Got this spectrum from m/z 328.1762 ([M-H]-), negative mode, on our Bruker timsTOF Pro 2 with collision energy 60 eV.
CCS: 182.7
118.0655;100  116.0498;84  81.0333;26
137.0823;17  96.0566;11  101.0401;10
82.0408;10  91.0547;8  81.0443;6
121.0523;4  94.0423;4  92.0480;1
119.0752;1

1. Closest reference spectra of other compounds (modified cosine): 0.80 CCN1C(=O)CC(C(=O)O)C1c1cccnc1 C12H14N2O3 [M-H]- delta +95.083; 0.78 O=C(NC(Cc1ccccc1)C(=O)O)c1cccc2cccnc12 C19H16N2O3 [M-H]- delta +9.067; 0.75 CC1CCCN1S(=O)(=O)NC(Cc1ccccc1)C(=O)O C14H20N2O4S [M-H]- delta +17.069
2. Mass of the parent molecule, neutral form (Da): 329.1852
3. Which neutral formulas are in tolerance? C12H23F4N5O (-1.2 ppm), C9H27N7O4S (-3.2 ppm), C17H23N5O2 (-5.2 ppm), C9H25ClFN9O (-6.0 ppm), C20H27NOS (+6.5 ppm); 25 CHNOPSFCl formulas within 10 ppm
4. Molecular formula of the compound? C17H23N5O2
5. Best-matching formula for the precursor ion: C17H22N5O2-
6. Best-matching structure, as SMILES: CCOC(CNC(=O)NC1CCc2ncnn2C1)c1ccccc1
